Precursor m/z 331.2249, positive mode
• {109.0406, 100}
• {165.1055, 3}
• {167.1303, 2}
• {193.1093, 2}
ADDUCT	[M+H]+
FORMULA	C17H26N6O
SMILES	Cc1nc(C2CCCCN2C(=O)c2cnn(C(C)(C)C)c2C)n[nH]1
INSTRUMENT	Bruker timsTOF Pro 2
COLLISION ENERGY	40 eV
